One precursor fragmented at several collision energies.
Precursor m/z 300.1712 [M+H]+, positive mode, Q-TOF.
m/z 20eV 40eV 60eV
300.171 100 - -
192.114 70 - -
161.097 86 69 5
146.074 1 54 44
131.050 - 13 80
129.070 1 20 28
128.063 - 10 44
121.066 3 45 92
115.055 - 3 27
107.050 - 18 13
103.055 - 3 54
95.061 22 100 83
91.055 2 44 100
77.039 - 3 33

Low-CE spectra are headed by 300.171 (C17H22N3O2+); high-CE spectra are headed by 91.055 (C7H7+).
1. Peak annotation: 192.114 C10H14N3O+, 161.097 C11H13O+, 146.074 C8H8N3+, 131.050 C9H7O+, 129.070 C10H9+, 128.063 C10H8+, 121.066 C8H9O+, 115.055 C9H7+
2. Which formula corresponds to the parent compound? C17H21N3O2
3. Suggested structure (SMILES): COc1ccc(C2CCCN2C(=O)Cn2cc(C)cn2)cc1
